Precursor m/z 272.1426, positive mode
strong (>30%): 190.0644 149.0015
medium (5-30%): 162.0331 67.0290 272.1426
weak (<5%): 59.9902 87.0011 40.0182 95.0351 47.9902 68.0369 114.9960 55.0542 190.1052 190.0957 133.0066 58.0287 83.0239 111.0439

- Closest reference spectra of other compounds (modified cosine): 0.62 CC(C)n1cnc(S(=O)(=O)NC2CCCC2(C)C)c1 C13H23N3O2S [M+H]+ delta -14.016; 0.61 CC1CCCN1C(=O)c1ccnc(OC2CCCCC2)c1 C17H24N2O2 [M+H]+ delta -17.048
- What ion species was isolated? [M+H]+
- Monoisotopic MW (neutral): 271.1354
- Candidate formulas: C12H21N3O2S (-0.5 ppm), C11H23ClFNO3 (+1.0 ppm), C12H18F5N (-2.3 ppm), C20H17N (-2.9 ppm); 9 CHNOPSFCl formulas within 5 ppm
- Formula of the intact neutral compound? C12H21N3O2S
- Annotated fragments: 190.0644 C6H12N3O2S+; 162.0331 C4H8N3O2S+; 67.0290 C3H3N2+
- Unsaturation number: 4
- Inferred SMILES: CCn1cncc1S(=O)(=O)N(C)C1(C)CCCC1
- Instrument: Orbitrap ID-X, MSn scans merged into one pseudo-MS2
- Which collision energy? merged NCE 20/30/40/60
